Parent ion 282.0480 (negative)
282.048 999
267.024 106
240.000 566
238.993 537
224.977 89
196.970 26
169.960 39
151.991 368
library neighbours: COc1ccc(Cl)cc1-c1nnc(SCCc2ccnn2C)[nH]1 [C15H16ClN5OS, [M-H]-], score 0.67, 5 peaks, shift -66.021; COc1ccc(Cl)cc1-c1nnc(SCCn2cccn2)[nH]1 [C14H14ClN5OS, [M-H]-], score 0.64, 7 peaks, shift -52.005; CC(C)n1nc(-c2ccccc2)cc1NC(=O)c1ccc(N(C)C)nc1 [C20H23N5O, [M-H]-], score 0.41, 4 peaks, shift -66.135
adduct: [M-H]-
formula: C12H14ClN3OS
neutral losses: CH3 (a methyl radical) to 267.024; C3H6 (propene) to 240.000
smiles: CCCSc1nc(-c2cc(Cl)ccc2OC)n[nH]1
name: 3-(5-chloro-2-methoxyphenyl)-5-(propylsulfanyl)-1H-1,2,4-triazole
instrument: Bruker timsTOF Pro 2
collision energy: stepped 20/40/60 eV
ccs: 165.0
